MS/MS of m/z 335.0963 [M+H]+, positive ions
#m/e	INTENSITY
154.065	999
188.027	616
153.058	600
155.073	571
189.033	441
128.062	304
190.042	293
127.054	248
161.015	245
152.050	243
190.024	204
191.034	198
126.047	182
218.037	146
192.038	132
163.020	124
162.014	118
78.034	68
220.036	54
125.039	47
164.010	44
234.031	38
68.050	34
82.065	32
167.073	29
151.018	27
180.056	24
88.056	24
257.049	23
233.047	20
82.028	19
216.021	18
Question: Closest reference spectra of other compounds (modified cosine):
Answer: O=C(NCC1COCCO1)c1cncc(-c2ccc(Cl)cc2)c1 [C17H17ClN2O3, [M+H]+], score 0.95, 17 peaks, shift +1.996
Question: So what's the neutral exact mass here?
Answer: 334.0884
Question: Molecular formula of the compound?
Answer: C17H16ClFN2O2
Question: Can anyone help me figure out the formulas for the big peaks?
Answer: 190.042 C11H9ClN+, 188.027 C11H7ClN+, 154.065 C11H8N+, 78.034 C5H4N+, 68.050 C4H6N+
Question: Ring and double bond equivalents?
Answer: 10
Question: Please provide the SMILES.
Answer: O=C(c1cncc(-c2ccc(Cl)cc2)c1)N1CC(F)CC1CO
Question: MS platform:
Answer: Bruker timsTOF Pro 2
Question: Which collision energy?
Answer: 60 eV
Question: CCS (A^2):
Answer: 183.1
